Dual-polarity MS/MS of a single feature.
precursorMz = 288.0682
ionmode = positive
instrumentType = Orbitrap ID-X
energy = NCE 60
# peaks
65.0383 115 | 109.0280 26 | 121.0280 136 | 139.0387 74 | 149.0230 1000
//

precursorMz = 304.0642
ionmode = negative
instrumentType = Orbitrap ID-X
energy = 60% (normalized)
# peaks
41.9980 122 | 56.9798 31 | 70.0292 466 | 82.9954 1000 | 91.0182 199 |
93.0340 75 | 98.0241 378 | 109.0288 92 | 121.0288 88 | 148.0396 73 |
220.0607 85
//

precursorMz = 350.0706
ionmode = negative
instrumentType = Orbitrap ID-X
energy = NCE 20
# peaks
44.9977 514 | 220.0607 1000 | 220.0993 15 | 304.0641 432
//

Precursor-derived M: 305.0715 from 288.0682 as [M+H-H2O]+, 305.0715 from 304.0642 as [M-H]-, 305.0724 from 350.0706 as [M+HCOO]-.
1. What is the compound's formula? C15H15NO4S
2. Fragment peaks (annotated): from the [M+HCOO]- precursor, 304.0641 C15H14NO4S-, 220.0607 C11H10NO4-, 44.9977 CHO2-
3. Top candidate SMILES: CC(O)(CNC(=O)c1ccc2c(c1)OCO2)c1cccs1
